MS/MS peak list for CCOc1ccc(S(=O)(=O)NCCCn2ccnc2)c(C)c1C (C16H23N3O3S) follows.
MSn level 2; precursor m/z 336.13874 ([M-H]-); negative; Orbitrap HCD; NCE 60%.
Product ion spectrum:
# mass/charge  I  Ion
212.03786  14  C9H10NO3S-
199.03000  4
184.01912  28
148.07606  45
136.05220  69
135.06830  8
135.04437  3
123.04452  7
121.06520  5  C8H9O-
120.05740  28
119.04961  5  C8H7O-
79.95673  5  O3S-
77.96489  16  NO2S-
67.02956  100  C3H3N2-
64.96968  62  HO2S-
63.96186  9  O2S-
